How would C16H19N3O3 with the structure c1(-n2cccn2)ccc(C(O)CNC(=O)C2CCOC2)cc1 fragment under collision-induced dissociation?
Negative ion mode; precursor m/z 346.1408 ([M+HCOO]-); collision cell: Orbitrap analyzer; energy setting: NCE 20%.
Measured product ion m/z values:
# +++ 30-100%
44.998, 300.135
# ++ 5-30%
156.066
